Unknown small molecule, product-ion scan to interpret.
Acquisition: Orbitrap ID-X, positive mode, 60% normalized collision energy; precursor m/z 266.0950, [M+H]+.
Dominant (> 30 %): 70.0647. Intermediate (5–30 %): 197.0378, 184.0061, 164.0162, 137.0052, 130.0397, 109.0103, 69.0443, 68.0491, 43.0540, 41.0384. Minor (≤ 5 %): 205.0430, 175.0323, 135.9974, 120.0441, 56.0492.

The [M+H]+ assignment implies a neutral mass of 266.0950 - 1.0073 = 265.0877 Da.
Against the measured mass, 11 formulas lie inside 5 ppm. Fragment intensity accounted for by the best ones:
C11H17ClFNO3 -1.4 ppm, 79%
C12H15N3O2S -2.9 ppm, 97%
C10H9F2N7 -3.9 ppm, 83%
C12H12F5N -4.8 ppm, 79%
m/z 205.0430 is explained by C12H15N3O2S as C10H9N2OS+; no subformula of C10H9F2N7 matches it.
The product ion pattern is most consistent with C12H15N3O2S (mass error -2.9 ppm, RDBE 7).
Given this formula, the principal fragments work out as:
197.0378 C8H9N2O2S+, loss of C4H7N
70.0647 C4H8N+, loss of C8H8N2O2S; pyrrolinium (proline/pyrrolidine immonium)
68.0491 C4H6N+, loss of C8H10N2O2S
43.0540 C3H7+, loss of C9H9N3O2S
41.0384 C3H5+, loss of C9H11N3O2S
Pieces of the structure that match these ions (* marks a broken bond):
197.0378 *N(C)C1=NS(=O)(=O)c2ccccc21
70.0647 *C1CCNC1
68.0491 *C1CCNC1
Formula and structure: C12H15N3O2S; CN(C1=NS(=O)(=O)c2ccccc21)C1CCNC1
Chiral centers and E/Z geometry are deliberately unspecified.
